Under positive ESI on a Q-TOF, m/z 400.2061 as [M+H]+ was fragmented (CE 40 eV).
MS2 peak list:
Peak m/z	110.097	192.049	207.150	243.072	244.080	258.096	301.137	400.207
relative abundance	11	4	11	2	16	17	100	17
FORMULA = C22H29N3O2S
SMILES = COc1ccccc1-c1csc(C2CCN(C3CCN(C(C)C)C3=O)CC2)n1
NAME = 3-{4-[4-(2-methoxyphenyl)-1,3-thiazol-2-yl]piperidin-1-yl}-1-(propan-2-yl)pyrrolidin-2-one
